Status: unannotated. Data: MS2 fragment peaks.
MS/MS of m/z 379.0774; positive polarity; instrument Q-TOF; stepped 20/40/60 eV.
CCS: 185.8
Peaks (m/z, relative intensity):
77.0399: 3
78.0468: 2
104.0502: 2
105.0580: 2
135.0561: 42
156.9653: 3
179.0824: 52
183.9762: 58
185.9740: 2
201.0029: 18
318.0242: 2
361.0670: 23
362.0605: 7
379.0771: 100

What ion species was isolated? [M+H]+
Elemental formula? C16H19BrN4O2
Putative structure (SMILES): Cc1cc(CNC(=O)c2n[nH]c3c2CC(C)OC3C)ncc1Br
